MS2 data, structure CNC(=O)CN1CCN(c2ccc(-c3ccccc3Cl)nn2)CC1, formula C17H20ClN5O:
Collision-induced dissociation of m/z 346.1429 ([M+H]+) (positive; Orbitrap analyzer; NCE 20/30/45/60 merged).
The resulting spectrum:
| m/z | rel. int. |
|---|---|
| 56.0494 | 5 |
| 66.0337 | 5 |
| 68.0494 | 4 |
| 72.0443 | 4 |
| 80.0494 | 4 |
| 82.0650 | 6 |
| 141.1021 | 3 |
| 169.0761 | 3 |
| 189.0214 | 14 |
| 205.0528 | 6 |
| 206.0481 | 7 |
| 232.0636 | 100 |
| 258.0793 | 18 |
| 261.0900 | 3 |
| 287.1060 | 10 |
| 346.1424 | 44 |
